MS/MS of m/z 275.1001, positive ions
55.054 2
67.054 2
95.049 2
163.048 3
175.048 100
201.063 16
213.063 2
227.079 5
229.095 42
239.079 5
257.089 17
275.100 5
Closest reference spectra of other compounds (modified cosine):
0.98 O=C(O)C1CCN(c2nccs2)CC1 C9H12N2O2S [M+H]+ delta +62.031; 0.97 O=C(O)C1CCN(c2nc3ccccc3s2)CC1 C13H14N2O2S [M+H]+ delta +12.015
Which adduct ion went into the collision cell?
[M+H]+
Formula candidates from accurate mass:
C12H13F3N2O2 (-0.3 ppm), C17H16ClF (+1.3 ppm), C7H19FN4O2S2 (-1.9 ppm), C13H17F2O2P (-2.2 ppm), C8H20FN2O3PS (+4.4 ppm); 15 CHNOPSFCl formulas within 5 ppm
Provide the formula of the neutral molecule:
C12H13F3N2O2
What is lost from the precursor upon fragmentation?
H2O (water) to 257.089; H4O2 (two waters) to 239.079; CH2O2 (formic acid (or H2O + CO)) to 229.095
Structure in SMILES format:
O=C(O)C1CCN(c2ccc(C(F)(F)F)cn2)CC1
Instrument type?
Orbitrap ID-X
Energy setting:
NCE 45%
